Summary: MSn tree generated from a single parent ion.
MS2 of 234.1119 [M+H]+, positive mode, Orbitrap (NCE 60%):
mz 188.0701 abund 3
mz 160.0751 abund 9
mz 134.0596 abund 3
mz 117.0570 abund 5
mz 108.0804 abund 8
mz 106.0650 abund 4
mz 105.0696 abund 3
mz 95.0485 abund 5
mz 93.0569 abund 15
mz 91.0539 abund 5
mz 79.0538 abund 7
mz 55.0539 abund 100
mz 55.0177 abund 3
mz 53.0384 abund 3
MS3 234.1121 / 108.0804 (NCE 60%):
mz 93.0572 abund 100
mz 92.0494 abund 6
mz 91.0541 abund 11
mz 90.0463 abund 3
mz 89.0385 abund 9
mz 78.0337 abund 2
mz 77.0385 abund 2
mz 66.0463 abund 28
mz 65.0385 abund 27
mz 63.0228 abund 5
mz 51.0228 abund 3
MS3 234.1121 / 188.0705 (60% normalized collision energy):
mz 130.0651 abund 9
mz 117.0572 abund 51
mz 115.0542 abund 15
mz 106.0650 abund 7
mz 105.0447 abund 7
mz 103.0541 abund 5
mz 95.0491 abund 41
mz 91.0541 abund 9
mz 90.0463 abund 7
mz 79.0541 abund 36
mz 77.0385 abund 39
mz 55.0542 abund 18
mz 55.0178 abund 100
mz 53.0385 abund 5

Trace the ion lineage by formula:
C13H16NO3+, minus C6H6O3 gives C7H10N+
C13H16NO3+, minus C2H6O gives C11H10NO2+
- Which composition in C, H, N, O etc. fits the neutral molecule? C13H15NO3
- SMILES: Cc1ccc(C(=O)O)cc1NC(=O)C1CCC1
